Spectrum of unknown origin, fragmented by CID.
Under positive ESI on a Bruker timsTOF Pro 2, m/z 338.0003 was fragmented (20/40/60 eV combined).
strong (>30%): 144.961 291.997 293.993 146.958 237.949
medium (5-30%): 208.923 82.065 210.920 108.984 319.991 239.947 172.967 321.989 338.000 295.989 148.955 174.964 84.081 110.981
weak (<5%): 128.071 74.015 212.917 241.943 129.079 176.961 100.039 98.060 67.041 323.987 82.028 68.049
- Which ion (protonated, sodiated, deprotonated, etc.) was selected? [M+H]+
- Which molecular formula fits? C12H13Cl2NO4S
- Proposed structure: O=C(O)C1CCN(S(=O)(=O)c2cc(Cl)cc(Cl)c2)CC1
